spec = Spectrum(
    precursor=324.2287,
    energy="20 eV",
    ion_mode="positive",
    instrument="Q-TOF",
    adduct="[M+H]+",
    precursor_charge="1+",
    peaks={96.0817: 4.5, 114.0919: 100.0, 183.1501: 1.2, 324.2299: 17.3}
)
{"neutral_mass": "323.2209", "candidate_formulas": "C17H29N3O3 (+1.6 ppm), C16H34ClNO3 (-4.0 ppm), C12H30ClN7O (+4.3 ppm); 16 CHNOPSFCl formulas within 10 ppm", "formula": "C17H29N3O3", "fragments": "114.0919 C6H12NO+, 96.0817 C6H10N+", "smiles": "CN1CC(O)CC1(C)C(=O)N1CCCC(C(=O)NCC2CC2)C1"}
